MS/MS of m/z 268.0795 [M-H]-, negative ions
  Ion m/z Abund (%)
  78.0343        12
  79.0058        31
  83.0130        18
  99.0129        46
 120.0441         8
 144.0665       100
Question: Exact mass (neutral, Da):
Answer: 269.0875
Question: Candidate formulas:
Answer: C10H14F3NO4 (-2.7 ppm), C9H12FN7S (+3.3 ppm), C9H20NO4PS (+6.4 ppm); 22 CHNOPSFCl formulas within 10 ppm
Question: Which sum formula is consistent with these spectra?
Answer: C10H14F3NO4
Question: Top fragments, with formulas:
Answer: 144.0665 C6H10NO3-, 99.0129 C4H2FNO-, 83.0130 C4H3O2-
Question: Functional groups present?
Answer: carboxylic acid; amide; morpholine; trifluoromethyl
Question: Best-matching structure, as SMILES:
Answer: FC(F)(F)CCC(=O)N1CCOCC1CC(=O)O
Question: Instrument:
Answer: Bruker timsTOF Pro 2
Question: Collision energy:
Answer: 40 eV
Question: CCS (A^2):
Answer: 173.8
